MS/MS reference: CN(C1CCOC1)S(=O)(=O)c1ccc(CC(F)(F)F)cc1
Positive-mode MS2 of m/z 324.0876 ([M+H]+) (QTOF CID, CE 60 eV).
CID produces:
Small (≤ 5 %): m/z 83.0289 147.0359 [C5H9NO2S+]
Medium (5–30 %): m/z 99.0223 119.0299 139.0354 [C8H5F2+]
Large (> 30 %): m/z 109.0454
